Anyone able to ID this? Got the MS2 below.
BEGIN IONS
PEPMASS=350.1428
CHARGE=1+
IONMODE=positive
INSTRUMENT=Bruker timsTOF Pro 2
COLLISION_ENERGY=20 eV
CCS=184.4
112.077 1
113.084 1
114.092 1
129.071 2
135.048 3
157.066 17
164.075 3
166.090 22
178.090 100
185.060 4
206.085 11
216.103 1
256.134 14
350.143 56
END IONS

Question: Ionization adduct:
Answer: [M+H]+
Question: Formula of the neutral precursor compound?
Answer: C18H23NO4S
Question: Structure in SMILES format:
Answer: CCS(=O)(=O)CC(C)N(C)C(=O)COc1ccc2ccccc2c1
